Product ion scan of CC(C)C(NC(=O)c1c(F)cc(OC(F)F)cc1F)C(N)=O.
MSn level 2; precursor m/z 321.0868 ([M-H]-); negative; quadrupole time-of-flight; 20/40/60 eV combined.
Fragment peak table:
TALL:
141.067 179.014
MEDIUM:
109.008 159.007 179.008
SHORT:
87.995 139.001
Ion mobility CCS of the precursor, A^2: 170.8
